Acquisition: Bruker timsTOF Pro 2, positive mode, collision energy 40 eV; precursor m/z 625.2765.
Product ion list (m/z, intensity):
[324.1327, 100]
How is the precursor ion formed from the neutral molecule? [2M+Na]+
Based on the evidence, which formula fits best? C16H19N3O3
Fragment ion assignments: 324.1327 C16H19N3NaO3+
